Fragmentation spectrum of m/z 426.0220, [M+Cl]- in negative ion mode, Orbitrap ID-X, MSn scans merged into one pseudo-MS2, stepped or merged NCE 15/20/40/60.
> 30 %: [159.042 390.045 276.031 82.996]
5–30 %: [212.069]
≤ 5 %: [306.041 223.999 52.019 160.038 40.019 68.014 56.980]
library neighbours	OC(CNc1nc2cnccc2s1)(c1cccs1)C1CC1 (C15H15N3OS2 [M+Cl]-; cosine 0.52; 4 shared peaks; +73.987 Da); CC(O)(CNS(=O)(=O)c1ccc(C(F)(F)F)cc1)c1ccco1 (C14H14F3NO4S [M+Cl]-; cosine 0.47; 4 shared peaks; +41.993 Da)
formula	C16H16F3NO3S2
rdbe	8
smiles	O=S(=O)(NC1(c2cccs2)CCOCC1)c1ccc(C(F)(F)F)cc1
